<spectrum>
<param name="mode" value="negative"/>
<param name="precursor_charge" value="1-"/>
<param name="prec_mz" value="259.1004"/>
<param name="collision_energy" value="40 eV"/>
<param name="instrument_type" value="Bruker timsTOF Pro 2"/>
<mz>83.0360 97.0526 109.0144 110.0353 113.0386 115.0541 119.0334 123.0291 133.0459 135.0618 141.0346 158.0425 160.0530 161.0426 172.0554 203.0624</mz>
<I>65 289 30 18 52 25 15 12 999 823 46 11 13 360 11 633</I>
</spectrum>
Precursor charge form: [M-H]-. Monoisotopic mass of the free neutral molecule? 260.1073. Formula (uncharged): C13H13FN4O. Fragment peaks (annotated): 161.0426 C10H6FO-; 135.0618 C9H8F-; 133.0459 C9H6F-; 113.0386 C9H5-; 83.0360 C2H3N4-. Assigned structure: c1cc(F)ccc1C1CC1C(=O)Nc1nncn1C.
